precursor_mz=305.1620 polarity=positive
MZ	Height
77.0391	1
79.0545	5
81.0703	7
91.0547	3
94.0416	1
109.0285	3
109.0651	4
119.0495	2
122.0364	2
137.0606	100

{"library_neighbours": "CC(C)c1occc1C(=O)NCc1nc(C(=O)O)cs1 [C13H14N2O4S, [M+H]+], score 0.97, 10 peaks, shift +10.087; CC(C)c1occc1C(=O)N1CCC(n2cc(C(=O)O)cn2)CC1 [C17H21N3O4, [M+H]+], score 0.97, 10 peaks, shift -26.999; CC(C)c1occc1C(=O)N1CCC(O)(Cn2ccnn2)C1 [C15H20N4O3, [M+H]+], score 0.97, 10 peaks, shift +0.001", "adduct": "[M+H]+", "candidate_formulas": "C15H20N4O3 (+3.9 ppm), C11H24F3N2O2P (+6.5 ppm), C9H21N8O2P (+7.3 ppm), C20H20N2O (-9.3 ppm); 22 CHNOPSFCl formulas within 10 ppm", "formula": "C15H20N4O3", "groups": "amide; piperidine; furan", "smiles": "CC(C)c1occc1C(=O)N1CCCC(c2nnc(N)o2)C1", "instrument": "Bruker timsTOF Pro 2", "collision_energy": "40 eV", "ccs": "169.8"}
